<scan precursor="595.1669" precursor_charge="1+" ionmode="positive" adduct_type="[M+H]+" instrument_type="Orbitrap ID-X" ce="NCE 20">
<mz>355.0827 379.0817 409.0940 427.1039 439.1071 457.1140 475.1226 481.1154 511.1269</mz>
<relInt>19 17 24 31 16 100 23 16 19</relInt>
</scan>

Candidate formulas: C16H35FN2O18S (+1.1 ppm), C27H30O15 (+1.9 ppm), C21H31FN6O9S2 (+3.1 ppm), C22H33ClF5N4O3PS (-3.9 ppm), C15H29F6N8O6PS (+4.0 ppm); 448 CHNOPSFCl formulas within 5 ppm. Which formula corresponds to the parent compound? C27H30O15. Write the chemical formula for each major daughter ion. 457.1140 C23H21O10+; 427.1039 C22H19O9+; 409.0940 C22H17O8+. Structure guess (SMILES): O=c1cc(-c2ccc(O)cc2)oc2c(C3OC(CO)C(O)C(O)C3O)c(O)c(C3OC(CO)C(O)C(O)C3O)c(O)c12. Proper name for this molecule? Vicenin 2. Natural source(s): Passiflora incarnata, Citrus reticulata, Citrus deliciosa, Vicia faba, among others.
